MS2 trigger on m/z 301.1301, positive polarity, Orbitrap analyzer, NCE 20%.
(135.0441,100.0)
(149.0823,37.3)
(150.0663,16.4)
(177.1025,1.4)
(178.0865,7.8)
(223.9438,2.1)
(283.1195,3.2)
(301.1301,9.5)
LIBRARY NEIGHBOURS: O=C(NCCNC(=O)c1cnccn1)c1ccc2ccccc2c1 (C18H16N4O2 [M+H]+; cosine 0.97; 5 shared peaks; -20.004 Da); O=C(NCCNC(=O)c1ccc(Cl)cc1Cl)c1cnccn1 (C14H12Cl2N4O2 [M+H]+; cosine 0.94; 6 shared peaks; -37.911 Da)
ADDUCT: [M+H]+
CANDIDATE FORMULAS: C15H16N4O3 (+1.9 ppm), C12H23ClF2N2S (-3.4 ppm), C11H20F3N2O2P (+4.6 ppm); 18 CHNOPSFCl formulas within 5 ppm
FORMULA: C15H16N4O3
PRECURSOR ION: C15H17N4O3+
FRAGMENTS: 283.1195 C15H15N4O2+, 178.0865 C10H12NO2+, 150.0663 C7H8N3O+, 149.0823 C7H9N4+, 135.0441 C8H7O2+
RDBE: 10
SMILES: COc1cccc(C(=O)NCCNC(=O)c2cnccn2)c1
